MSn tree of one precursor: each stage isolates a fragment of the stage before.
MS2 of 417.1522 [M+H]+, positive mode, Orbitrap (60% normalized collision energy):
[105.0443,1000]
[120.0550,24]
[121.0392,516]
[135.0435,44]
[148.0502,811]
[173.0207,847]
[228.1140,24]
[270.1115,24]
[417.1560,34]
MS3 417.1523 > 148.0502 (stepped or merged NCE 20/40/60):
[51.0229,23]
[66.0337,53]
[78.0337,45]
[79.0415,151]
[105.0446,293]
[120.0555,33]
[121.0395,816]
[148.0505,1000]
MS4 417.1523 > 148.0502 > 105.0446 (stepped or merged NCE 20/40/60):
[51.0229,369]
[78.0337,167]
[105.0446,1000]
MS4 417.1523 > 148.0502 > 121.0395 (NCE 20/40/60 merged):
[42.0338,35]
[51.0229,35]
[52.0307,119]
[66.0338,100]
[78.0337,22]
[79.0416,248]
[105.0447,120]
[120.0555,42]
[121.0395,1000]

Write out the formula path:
C21H20F3N4O2+ -(C14H14F3NO)-> C7H6N3O+ -(CHNO)-> C6H5N2+
C21H20F3N4O2+ -(C14H14F3NO)-> C7H6N3O+ -(CHN)-> C6H5N2O+
Empirical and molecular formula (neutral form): C21H19F3N4O2. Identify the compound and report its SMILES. O=C(NC1(c2nc(-c3ccncc3)no2)CCCCC1)c1ccc(C(F)(F)F)cc1.
